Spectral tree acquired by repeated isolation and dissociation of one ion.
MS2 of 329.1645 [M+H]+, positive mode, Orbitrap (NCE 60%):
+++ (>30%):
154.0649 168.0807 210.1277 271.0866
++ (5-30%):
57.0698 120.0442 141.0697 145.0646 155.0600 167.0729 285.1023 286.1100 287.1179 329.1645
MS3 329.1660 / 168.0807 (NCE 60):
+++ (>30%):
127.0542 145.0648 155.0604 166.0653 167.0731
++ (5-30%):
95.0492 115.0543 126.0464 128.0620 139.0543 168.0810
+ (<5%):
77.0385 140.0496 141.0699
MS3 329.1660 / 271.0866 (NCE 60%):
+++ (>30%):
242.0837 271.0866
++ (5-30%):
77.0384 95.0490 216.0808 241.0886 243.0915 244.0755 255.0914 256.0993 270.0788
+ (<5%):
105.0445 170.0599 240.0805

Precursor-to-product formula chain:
C22H21N2O+, minus C4H10 gives C18H11N2O+
{"formula": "C22H20N2O", "name": "2-isobutyl-3-(1-naphthyl)quinazolin-4(3H)-one", "smiles": "CC(C)Cc1nc2ccccc2c(=O)n1-c1cccc2ccccc12"}
